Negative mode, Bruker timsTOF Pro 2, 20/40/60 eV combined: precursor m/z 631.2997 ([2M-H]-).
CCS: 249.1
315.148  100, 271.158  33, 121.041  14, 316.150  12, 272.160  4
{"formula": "C16H20N4O3", "fragments": "315.148 C16H19N4O3-, 271.158 C15H19N4O-, 121.041 C6H5N2O-", "smiles": "CCC(NC(=O)c1cc(C(=O)O)ccn1)c1c(C)nn(C)c1C"}
